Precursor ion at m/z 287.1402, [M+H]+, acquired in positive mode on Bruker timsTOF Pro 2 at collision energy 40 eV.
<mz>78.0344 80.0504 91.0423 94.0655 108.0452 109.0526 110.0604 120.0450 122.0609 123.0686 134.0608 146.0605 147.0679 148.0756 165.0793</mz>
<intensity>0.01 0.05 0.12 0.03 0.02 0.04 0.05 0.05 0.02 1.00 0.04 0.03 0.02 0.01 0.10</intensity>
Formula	C16H18N2O3
Smiles	COc1cc(CN2CC(CO)Oc3ccccc32)ccn1
